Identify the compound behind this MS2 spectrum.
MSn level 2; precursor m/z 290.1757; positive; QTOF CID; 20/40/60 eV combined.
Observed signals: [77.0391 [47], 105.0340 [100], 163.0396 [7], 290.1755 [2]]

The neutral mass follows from [M+H]+ as 290.1757 - 1.0073 = 289.1684 Da.
Taking C17H23NO3 from the 11 candidates at 10 ppm (+2.2 ppm error, RDBE 7).
With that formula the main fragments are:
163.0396 C9H7O3+, loss of C8H17N
105.0340 C7H5O+, loss of C10H19NO2; benzoyl
77.0391 C6H5+, loss of C11H19NO3; phenyl
Cleaved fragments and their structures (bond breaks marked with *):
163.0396 *C(=O)COC(=O)c1ccccc1
105.0340 *C(=O)c1ccccc1
77.0391 *c1ccccc1
Conclusion: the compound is CC1CCCC(NC(=O)COC(=O)c2ccccc2)C1C, formula C17H23NO3.
